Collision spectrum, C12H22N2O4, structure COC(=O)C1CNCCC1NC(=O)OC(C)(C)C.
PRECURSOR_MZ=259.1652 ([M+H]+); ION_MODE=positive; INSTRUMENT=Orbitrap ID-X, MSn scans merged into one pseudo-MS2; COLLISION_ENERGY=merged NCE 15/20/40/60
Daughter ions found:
53.039 (37), 55.054 (14), 56.049 (11), 71.049 (10), 81.033 (31), 110.060 (38), 113.060 (53), 127.086 (15), 142.086 (67), 159.113 (20), 171.076 (18), 203.103 (100)
